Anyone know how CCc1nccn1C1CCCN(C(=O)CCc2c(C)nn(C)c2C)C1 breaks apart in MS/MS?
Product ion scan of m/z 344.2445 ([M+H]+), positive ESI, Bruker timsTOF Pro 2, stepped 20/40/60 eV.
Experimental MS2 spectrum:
'84.0811': 100 (C5H10N+)
'97.0764': 3 (C5H9N2+)
'111.0920': 15 (C6H11N2+)
'123.0921': 93 (C7H11N2+)
'165.1027': 56 (C9H13N2O+)
'248.1759': 30 (C14H22N3O+)
'344.2451': 95 (C19H30N5O+)
